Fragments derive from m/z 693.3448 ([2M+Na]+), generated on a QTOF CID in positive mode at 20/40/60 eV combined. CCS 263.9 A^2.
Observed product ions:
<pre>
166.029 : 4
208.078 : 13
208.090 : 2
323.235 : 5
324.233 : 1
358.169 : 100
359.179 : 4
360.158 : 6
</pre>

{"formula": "C16H25N5OS", "smiles": "COc1c(C)cnc(CSc2nnc(N(C)C)n2C(C)C)c1C", "name": "5-{[(4-methoxy-3,5-dimethylpyridin-2-yl)methyl]sulfanyl}-N,N-dimethyl-4-(propan-2-yl)-4H-1,2,4-triazol-3-amine"}
